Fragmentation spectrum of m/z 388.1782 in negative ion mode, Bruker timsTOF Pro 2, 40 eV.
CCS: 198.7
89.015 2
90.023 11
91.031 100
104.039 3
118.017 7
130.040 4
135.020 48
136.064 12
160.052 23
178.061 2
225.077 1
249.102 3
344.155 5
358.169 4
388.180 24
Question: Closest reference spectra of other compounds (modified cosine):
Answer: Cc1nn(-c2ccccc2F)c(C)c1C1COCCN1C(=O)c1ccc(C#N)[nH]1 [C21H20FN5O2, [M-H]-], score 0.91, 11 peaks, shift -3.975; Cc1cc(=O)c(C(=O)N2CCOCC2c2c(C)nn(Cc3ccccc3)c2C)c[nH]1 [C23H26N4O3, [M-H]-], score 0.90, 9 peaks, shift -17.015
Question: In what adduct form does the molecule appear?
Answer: [M-H]-
Question: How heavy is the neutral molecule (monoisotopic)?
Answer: 389.1852
Question: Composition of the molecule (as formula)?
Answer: C22H23N5O2
Question: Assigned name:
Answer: 5-[3-(1-benzyl-3,5-dimethyl-1H-pyrazol-4-yl)morpholine-4-carbonyl]-1H-pyrrole-2-carbonitrile
Question: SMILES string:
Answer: c1ccccc1Cn1nc(C)c(C2COCCN2C(=O)c2ccc(C#N)[nH]2)c1C
